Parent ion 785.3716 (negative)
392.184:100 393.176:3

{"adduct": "[2M-H]-", "formula": "C20H23N7O2", "precursor_ion": "C40H45N14O4-", "instrument": "Bruker timsTOF Pro 2", "collision_energy": "20 eV", "ccs": "280.7"}
